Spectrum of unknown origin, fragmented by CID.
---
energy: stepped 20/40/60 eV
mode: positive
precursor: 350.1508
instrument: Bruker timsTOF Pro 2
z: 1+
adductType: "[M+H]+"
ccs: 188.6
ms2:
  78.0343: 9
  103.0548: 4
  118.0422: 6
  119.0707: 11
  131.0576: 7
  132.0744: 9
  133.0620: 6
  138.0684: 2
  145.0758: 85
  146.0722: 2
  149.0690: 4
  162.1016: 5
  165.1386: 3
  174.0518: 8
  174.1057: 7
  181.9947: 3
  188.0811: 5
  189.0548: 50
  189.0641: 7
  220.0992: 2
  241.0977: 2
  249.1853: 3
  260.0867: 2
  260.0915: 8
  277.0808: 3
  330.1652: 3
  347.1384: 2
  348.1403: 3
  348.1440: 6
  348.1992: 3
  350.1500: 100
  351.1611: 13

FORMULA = C20H19N3O3
SMILES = COc1ccc2oc(C(=O)NCCc3cn4ccccc4n3)c(C)c2c1
